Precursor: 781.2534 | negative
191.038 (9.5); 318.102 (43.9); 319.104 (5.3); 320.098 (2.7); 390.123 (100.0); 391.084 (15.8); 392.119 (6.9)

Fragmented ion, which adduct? [2M-H]-. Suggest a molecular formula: C19H22ClN3O4. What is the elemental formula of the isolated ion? C38H43Cl2N6O8-. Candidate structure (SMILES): Cc1nn(-c2ccc(Cl)cc2)cc1C(=O)N(CCC(=O)O)CC1CCCO1. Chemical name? 3-{1-[1-(4-chlorophenyl)-3-methyl-1H-pyrazol-4-yl]-N-[(oxolan-2-yl)methyl]formamido}propanoic acid. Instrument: Bruker timsTOF Pro 2. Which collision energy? stepped 20/40/60 eV. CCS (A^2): 269.4.
